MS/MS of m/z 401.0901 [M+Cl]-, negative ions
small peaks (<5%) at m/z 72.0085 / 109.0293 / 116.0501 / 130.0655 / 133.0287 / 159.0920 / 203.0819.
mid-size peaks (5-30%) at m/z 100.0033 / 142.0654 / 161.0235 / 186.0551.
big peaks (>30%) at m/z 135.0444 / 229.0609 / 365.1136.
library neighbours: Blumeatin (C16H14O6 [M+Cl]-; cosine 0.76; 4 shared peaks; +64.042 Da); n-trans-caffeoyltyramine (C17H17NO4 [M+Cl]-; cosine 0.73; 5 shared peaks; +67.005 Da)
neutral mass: 366.1216
formula: C20H18N2O5
class: Organic acids and derivatives > Carboxylic acids and derivatives
smiles: c1cccc2[nH]cc(CC(NC(=O)C=Cc3ccc(O)c(O)c3)C(=O)O)c12
name: N-Caffeoyltryptophan
main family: Rubiaceae
instrument: Orbitrap ID-X
collision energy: stepped or merged NCE 15/20/60
